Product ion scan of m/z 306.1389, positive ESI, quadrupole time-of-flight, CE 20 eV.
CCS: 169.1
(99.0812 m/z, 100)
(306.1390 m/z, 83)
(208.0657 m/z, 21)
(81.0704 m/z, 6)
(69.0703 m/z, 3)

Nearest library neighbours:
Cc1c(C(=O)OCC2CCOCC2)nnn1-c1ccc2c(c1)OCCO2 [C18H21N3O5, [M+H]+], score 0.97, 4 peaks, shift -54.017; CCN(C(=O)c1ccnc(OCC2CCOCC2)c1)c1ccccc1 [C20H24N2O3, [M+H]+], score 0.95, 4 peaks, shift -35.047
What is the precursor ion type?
[M+H]+
Determine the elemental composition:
C14H19N5OS
Can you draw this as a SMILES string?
CCn1c(SCC2CCOCC2)nnc1-c1cnccn1
